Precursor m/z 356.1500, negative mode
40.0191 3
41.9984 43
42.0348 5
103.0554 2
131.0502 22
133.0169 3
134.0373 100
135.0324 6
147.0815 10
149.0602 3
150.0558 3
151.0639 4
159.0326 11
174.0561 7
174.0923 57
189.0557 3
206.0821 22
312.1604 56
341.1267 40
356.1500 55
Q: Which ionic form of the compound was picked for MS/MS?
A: [M-H]-
Q: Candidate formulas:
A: C20H23NO5 (-1.0 ppm), C13H23N7O3S (-2.9 ppm), C21H27NS2 (-3.4 ppm), C14H29Cl2N3O3 (-3.7 ppm); 28 CHNOPSFCl formulas within 5 ppm
Q: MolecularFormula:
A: C20H23NO5
Q: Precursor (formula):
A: C20H22NO5-
Q: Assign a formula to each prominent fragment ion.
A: 341.1267 C19H19NO5-; 312.1604 C19H22NO3-; 174.0923 C11H12NO-; 134.0373 C8H6O2-; 41.9984 CNO-
Q: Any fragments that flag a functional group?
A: 41.9984 = cyanate
Q: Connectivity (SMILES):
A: COc1ccc(OC)c(C(C)NC(=O)CCc2ccc(C(=O)O)cc2)c1
Q: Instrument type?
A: Orbitrap ID-X, MSn scans merged into one pseudo-MS2
Q: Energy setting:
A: merged NCE 20/30/40/60
